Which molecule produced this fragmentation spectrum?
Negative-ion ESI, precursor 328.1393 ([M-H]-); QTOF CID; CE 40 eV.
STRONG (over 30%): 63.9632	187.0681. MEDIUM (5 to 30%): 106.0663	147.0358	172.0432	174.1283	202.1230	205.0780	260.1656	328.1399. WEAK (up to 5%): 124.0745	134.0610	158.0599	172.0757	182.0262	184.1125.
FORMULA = C16H24FNO3S
GROUPS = sulfonamide; benzene ring; aryl fluoride
SMILES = Cc1ccc(CS(=O)(=O)NC2CC(C)(C)OC2(C)C)c(F)c1
